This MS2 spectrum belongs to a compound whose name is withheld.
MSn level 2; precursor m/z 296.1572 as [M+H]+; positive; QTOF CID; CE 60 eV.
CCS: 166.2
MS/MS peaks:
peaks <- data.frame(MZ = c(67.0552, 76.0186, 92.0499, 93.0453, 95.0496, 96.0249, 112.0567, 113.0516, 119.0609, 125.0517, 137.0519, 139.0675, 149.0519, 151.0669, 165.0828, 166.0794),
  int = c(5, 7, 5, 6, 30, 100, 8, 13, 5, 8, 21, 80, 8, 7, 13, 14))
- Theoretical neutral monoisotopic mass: 295.1496
- Calculated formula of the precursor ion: C15H20F2N3O+
- Write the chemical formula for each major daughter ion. 151.0669 C8H8FN2+, 96.0249 C5H3FN+, 95.0496 C6H7O+
- Composition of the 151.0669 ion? C8H8FN2+
- Going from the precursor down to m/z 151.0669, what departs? C7H12FNO
- Elemental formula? C15H19F2N3O
- What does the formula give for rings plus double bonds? 7
- Which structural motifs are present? amide, aniline nitrogen, pyridine, piperazine, aryl fluoride
- Name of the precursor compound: 1-(1-fluorocyclopentanecarbonyl)-4-(6-fluoropyridin-2-yl)piperazine
- Inferred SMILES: O=C(N1CCN(c2cccc(F)n2)CC1)C1(F)CCCC1
